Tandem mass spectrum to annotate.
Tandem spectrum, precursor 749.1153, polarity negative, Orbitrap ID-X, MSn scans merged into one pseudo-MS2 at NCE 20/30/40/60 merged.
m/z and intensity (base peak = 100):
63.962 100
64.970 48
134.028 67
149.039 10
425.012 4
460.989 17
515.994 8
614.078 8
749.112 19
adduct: [M-H]-
formula: C33H31Cl2F3N6O3S2
smiles: O=C(NN1CCCCC1)c1nn(-c2ccc(Cl)cc2Cl)c(-c2ccc(C#Cc3ccc(C(F)(F)F)cc3)s2)c1CNS(=O)(=O)N1CCCC1
name: CB1-IN-1
